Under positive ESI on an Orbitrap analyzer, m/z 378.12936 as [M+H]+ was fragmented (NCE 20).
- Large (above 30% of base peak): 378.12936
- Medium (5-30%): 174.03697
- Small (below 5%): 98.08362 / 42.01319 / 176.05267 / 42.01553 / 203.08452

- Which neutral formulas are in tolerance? C12H26Cl2FN5OS (+0.4 ppm), C18H17F6NO (+1.7 ppm), C12H19F4N3O6 (+2.9 ppm), C18H23N3O2S2 (-2.9 ppm), C18H20FN3O3S (+3.0 ppm); 56 CHNOPSFCl formulas within 5 ppm
- Molecular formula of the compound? C18H23N3O2S2
- Fragment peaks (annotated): 174.03697 C10H8NS+
- Seeing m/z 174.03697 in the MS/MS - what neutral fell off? C8H16N2O2S
- Groups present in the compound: tertiary amine, sulfonamide, benzene ring, thiazole
- Assigned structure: O=S(=O)(C1CC1)N1CCCN(Cc2csc(-c3ccccc3)n2)CC1
- Putative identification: 1-(cyclopropanesulfonyl)-4-[(2-phenyl-1,3-thiazol-4-yl)methyl]-1,4-diazepane
